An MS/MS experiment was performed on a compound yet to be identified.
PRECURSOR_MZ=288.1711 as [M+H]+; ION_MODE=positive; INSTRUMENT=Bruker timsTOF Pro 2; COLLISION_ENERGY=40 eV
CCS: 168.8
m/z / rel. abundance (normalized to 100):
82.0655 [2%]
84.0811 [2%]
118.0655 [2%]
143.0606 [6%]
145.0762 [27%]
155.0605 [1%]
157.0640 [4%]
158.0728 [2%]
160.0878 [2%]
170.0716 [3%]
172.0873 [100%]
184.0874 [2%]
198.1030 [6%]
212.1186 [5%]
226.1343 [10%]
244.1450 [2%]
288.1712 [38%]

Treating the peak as [M+H]+ leaves a neutral of 288.1711 - 1.0073 = 287.1638 Da.
Candidates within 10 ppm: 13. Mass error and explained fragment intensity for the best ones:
C9H21N9S -0.8 ppm, 3%
C7H23FN7O2P +1.2 ppm, 95%
C16H21N3O2 +1.6 ppm, 99%
C11H21F4N3O +6.1 ppm, 16%
C9H18FN9O +6.9 ppm, 78%
With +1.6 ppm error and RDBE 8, C16H21N3O2 fits the fragments better than the alternatives.
Key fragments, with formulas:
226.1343 C14H16N3+, loss of C2H6O2
212.1186 C13H14N3+, loss of C3H8O2
198.1030 C12H12N3+, loss of C4H10O2
172.0873 C10H10N3+, loss of C6H12O2
145.0762 C9H9N2+, loss of C7H13NO2
143.0606 C9H7N2+, loss of C7H15NO2
Structural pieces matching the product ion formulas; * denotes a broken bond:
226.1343 *C1CCN(c2ncnc3cccc(C)c23)CC1
145.0762 *c1ncnc2cccc(C)c12
143.0606 *c1ncnc2cccc(C)c12
Compound: C1CN(c2ncnc3cccc(C)c23)CCC1OCCO; Formula: C16H21N3O2
